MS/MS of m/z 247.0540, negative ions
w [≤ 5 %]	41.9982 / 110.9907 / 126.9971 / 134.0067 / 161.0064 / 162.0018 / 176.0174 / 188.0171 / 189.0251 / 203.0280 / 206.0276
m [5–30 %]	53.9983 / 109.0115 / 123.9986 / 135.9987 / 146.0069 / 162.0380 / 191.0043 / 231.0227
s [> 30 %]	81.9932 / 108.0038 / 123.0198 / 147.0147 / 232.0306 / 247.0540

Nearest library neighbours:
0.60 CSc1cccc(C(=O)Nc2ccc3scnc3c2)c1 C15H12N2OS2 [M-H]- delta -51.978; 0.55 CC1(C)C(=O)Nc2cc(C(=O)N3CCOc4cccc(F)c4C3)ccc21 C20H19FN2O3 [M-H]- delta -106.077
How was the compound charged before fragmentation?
[M-H]-
What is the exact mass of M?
248.0619
Formula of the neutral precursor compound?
C12H12N2O2S
Which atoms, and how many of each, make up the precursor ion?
C12H11N2O2S-
Classification:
Organooxygen compounds / Carbonyl compounds
Structure, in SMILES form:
[nH]1c(C(=O)c2ccc(SC)cc2)c(C)[nH]c1=O
Name:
Enoximone
Instrument:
Orbitrap ID-X, MSn scans merged into one pseudo-MS2
Energy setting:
NCE 20/30/40/60 merged
